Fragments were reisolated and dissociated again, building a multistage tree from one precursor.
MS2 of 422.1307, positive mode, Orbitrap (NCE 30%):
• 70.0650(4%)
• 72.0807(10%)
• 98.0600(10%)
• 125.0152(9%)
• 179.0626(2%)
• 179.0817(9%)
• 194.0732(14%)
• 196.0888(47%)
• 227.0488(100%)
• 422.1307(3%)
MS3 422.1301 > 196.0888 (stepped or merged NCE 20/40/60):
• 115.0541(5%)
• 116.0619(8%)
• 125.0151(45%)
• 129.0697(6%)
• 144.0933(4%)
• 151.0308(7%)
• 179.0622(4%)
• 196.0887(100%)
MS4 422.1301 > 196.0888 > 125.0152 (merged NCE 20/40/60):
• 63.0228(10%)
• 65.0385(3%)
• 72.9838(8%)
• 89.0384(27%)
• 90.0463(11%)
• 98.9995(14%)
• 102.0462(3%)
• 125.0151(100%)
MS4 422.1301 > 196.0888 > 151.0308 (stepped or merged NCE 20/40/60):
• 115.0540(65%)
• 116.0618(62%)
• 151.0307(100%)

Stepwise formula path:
C20H25ClN3O3S+ -(C9H10N2O3S)-> C11H15ClN+ -(C4H9N)-> C7H6Cl+
C20H25ClN3O3S+ -(C9H10N2O3S)-> C11H15ClN+ -(C2H7N)-> C9H8Cl+
- Anyone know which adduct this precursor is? [M+H]+
- Neutral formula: C20H24ClN3O3S
- Suggested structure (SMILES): O=C(c1cc(S(=O)(=O)N2CCCC2Cc2ccccc2Cl)c[nH]1)N1CCCC1
